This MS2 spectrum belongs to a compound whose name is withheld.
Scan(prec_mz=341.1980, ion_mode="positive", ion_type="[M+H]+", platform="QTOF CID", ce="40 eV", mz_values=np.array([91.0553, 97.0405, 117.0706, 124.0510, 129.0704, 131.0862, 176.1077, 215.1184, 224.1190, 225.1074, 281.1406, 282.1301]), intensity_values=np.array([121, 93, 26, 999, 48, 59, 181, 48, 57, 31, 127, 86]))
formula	C19H24N4O2
name	1-methyl-5-phenyl-4-({[3-(propan-2-yloxy)pyrazin-2-yl]amino}methyl)pyrrolidin-2-one
smiles	CC(C)Oc1nccnc1NCC1CC(=O)N(C)C1c1ccccc1
